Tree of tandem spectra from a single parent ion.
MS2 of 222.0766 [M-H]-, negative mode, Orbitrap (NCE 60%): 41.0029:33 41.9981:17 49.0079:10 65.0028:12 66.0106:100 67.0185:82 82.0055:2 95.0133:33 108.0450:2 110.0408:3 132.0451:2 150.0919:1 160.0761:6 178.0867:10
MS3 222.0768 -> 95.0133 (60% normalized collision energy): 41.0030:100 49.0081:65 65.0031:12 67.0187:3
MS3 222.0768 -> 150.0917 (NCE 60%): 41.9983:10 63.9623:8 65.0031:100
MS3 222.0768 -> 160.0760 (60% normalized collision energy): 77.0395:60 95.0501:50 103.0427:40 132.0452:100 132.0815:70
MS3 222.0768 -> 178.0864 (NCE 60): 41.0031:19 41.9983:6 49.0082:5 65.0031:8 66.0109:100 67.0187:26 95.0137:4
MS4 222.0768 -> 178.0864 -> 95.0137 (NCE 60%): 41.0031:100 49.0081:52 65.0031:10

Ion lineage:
C11H12NO4- -(C6H9NO2)-> C5H3O2-
C11H12NO4- -(C2O3)-> C9H12NO-
C11H12NO4- -(CH2O3)-> C10H10NO-
C11H12NO4- -(CO2)-> C10H12NO2- -(C5H9N)-> C5H3O2-
1. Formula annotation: C11H13NO4
2. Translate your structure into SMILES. O=C(O)C1CCCCN1C(=O)c1ccco1
